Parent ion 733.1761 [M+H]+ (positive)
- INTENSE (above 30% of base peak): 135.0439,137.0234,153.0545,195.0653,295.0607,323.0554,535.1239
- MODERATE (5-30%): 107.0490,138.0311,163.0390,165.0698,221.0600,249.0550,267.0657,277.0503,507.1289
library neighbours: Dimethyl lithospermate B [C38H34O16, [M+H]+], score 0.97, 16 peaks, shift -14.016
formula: C37H32O16
fragments: 323.0554 C18H11O6+, 295.0607 C17H11O5+, 195.0653 C10H11O4+, 153.0545 C8H9O3+, 135.0439 C8H7O2+
smiles: COC(=O)C(Cc1ccc(O)c(O)c1)OC(=O)C=Cc1ccc(O)c2c1C(C(=O)OC(Cc1ccc(O)c(O)c1)C(=O)O)C(c1ccc(O)c(O)c1)O2
name: 9'-Methyl lithospermate B
instrument: Orbitrap ID-X, MSn scans merged into one pseudo-MS2
collision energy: NCE 15/20/40/60 merged
